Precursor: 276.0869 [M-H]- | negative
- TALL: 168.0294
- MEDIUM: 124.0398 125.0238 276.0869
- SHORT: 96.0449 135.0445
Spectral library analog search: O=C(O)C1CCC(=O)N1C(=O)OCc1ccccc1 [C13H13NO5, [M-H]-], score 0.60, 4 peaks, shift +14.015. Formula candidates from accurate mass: C7H18ClF2N5S (+0.8 ppm), C12H17F2NO2S (-2.3 ppm), C14H15NO5 (-3.1 ppm); 9 CHNOPSFCl formulas within 5 ppm. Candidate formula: C14H15NO5. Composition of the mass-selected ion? C14H14NO5-. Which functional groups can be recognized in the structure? carboxylic acid, ketone, carbamate, benzene ring. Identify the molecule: 1-((Benzyloxy)carbonyl)-5-oxopiperidine-2-carboxylic acid. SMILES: O=C1CCC(C(=O)O)N(C(=O)OCc2ccccc2)C1. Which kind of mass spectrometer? Orbitrap ID-X. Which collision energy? NCE 15%.
